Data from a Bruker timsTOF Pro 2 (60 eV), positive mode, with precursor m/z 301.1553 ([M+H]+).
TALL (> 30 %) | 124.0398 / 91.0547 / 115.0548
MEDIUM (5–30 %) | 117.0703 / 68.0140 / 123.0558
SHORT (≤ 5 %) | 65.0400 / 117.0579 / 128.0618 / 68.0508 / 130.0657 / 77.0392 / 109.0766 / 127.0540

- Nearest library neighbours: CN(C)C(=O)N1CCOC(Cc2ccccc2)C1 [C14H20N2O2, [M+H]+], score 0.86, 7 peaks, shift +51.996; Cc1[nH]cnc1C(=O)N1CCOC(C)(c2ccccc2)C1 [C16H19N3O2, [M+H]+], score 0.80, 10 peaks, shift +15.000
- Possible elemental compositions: C17H20N2O3 (+2.1 ppm), C14H27ClF2S (-3.3 ppm), C15H17FN6 (-6.2 ppm); 33 CHNOPSFCl formulas within 10 ppm
- Formula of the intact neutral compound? C17H20N2O3
- Product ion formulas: 124.0398 C6H6NO2+, 117.0703 C9H9+, 115.0548 C9H7+, 91.0547 C7H7+, 68.0140 C3H2NO+
- Is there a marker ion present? 91.0547 = benzyl/tropylium
- Enter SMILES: CCc1ocnc1C(=O)N1CCOC(Cc2ccccc2)C1
